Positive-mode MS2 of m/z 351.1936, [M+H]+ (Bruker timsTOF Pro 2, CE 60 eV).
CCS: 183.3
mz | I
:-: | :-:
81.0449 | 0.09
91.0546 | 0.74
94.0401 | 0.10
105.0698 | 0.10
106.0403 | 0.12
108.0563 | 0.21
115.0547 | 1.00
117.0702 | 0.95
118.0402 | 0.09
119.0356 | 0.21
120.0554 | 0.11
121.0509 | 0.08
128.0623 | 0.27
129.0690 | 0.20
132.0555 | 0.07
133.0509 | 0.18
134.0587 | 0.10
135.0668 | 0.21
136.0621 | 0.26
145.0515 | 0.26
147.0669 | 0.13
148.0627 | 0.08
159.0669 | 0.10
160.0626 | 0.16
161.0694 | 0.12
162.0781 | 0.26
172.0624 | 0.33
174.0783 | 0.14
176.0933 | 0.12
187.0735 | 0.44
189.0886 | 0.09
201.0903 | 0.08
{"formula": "C19H22N6O", "smiles": "c1cnn(-c2ncnc(N3CCC(c4ccccc4)C(CO)C3)c2N)c1"}
